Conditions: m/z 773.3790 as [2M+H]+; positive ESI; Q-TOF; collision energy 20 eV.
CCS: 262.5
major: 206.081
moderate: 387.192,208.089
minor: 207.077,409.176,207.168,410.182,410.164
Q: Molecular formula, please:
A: C21H26N2O5
Q: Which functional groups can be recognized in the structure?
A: amide; methoxy; benzene ring; piperidine; furan
Q: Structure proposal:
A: CCOc1ccc(CNC(=O)C2CCCCN2C(=O)c2ccco2)cc1OC
